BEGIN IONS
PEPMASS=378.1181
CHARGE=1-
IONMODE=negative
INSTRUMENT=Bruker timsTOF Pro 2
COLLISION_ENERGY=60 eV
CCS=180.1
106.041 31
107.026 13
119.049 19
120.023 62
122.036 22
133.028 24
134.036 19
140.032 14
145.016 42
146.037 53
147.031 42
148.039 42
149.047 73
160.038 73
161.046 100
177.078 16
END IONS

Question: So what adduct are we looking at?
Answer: [M-H]-
Question: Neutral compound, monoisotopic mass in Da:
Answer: 379.1256
Question: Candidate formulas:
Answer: C17H16F3N5O2 (-0.6 ppm), C12H25ClF2N3O4P (+3.8 ppm), C9H23F2N7O3S2 (-4.8 ppm), C15H15F6N5 (+5.8 ppm), C14H20F3N5O2S (-9.5 ppm); 114 CHNOPSFCl formulas within 10 ppm
Question: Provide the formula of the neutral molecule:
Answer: C17H16F3N5O2
Question: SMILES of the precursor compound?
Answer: c12c(C)noc1ncnc2N(CC)CC(=O)Nc1ccccc1C(F)(F)F
